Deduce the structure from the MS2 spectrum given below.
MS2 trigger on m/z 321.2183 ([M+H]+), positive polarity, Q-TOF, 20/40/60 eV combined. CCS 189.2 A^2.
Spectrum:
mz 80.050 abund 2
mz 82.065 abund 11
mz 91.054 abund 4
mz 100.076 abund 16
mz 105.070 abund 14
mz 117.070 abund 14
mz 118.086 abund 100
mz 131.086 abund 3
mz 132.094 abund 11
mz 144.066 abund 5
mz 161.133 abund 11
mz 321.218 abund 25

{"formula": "C18H28N2O3", "smiles": "CCC(C)(C)c1ccc(CNC(=O)N2CC(O)CC2CO)cc1"}
